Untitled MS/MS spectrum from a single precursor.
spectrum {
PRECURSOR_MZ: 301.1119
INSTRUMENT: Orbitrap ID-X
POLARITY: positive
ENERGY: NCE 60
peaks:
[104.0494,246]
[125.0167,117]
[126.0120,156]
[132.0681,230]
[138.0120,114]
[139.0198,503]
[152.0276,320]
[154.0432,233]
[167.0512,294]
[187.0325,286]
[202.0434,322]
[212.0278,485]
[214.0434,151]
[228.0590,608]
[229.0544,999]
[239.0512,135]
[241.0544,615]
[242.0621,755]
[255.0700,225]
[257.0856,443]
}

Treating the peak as [M+H]+ leaves a neutral of 301.1119 - 1.0073 = 300.1046 Da.
Accurate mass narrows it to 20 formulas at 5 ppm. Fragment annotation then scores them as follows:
C15H16N4OS +0.5 ppm, 100%
C14H18ClFN2O2 +1.8 ppm, 100%
C12H14F2N4O3 +4.1 ppm, 94%
Tie-break: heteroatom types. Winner C15H16N4OS (+0.5 ppm, RDBE 10); runner-up C14H18ClFN2O2 needs more element kinds.
Observed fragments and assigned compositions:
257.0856 C13H13N4S+, loss of C2H4O
255.0700 C13H11N4S+, loss of C2H6O
241.0544 C12H9N4S+, loss of C3H8O
229.0544 C11H9N4S+, loss of C4H8O
212.0278 C11H6N3S+, loss of C4H11NO
Assign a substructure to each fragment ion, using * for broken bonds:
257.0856 *N(CC)c1ncnc2c(-c3ccccc3)nsc12
255.0700 *N(CC)c1ncnc2c(-c3ccccc3)nsc12
229.0544 *N(*)c1ncnc2c(-c3ccccc3)nsc12
212.0278 *c1ncnc2c(-c3ccccc3)nsc12
The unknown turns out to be 2-[ethyl({3-phenyl-[1,2]thiazolo[4,5-d]pyrimidin-7-yl})amino]ethan-1-ol; its formula is C15H16N4OS and its SMILES is CCN(CCO)c1ncnc2c(-c3ccccc3)nsc12.
